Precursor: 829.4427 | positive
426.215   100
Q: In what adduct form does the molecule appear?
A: [2M+Na]+
Q: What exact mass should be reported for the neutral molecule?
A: 403.2260
Q: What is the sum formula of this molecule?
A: C25H29N3O2
Q: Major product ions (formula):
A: 426.215 C25H29N3NaO2+
Q: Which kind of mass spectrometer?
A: Bruker timsTOF Pro 2
Q: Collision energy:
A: 40 eV
Q: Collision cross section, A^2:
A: 285.0
